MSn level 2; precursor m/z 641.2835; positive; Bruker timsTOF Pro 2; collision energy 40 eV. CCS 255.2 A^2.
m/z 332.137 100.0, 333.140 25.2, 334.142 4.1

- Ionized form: [2M+Na]+
- What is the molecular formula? C18H19N3O2
- Which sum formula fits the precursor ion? C36H38N6NaO4+
- What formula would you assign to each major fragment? 332.137 C18H19N3NaO2+
